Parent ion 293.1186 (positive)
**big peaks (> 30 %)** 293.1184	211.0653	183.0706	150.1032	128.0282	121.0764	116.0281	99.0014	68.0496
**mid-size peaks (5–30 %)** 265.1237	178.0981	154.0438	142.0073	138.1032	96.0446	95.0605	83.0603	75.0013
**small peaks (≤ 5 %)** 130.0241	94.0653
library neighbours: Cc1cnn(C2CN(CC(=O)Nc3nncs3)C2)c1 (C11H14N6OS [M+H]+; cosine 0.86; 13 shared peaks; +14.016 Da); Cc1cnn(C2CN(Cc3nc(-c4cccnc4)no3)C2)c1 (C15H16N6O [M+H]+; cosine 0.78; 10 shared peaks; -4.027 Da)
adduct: [M+H]+
formula: C12H16N6OS
smiles: Cc1cnn(C2CN(CC(=O)Nc3nnc(C)s3)C2)c1
instrument: Bruker timsTOF Pro 2
collision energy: stepped 20/40/60 eV
ccs: 169.6
